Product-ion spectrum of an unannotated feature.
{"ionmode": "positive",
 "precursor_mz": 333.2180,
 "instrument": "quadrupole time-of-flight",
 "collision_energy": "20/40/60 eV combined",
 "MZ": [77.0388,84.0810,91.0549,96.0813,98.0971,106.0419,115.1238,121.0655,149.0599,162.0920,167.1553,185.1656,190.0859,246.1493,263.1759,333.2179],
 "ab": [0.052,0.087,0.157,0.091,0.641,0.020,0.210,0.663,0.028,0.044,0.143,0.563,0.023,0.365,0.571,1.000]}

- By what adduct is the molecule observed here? [M+H]+
- Molecular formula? C19H28N2O3
- Name: N-({1-[2-(3-methoxyphenyl)acetyl]piperidin-3-yl}methyl)-2-methylpropanamide
- Canonical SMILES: N1(C(=O)Cc2cccc(OC)c2)CCCC(CNC(=O)C(C)C)C1
